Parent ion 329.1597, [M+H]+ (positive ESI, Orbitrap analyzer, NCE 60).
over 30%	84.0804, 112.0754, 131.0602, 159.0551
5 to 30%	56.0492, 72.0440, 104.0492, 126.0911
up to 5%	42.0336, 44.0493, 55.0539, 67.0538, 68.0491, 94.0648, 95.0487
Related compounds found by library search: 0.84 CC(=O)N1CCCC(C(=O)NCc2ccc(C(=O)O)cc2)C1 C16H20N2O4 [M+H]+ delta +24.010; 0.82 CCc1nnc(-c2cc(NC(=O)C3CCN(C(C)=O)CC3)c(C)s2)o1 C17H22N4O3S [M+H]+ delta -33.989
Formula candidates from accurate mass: C17H23ClF2N2 (+2.0 ppm), C10H25FN6OS2 (+2.7 ppm), C17H20N4O3 (-3.4 ppm), C13H16N10O (+4.8 ppm); 23 CHNOPSFCl formulas within 5 ppm
What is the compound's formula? C17H20N4O3
Give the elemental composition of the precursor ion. C17H21N4O3+
Predicted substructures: amide; piperidine; furan
Structural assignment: CC(=O)N1CCC(C(=O)NCc2nccnc2-c2ccco2)CC1
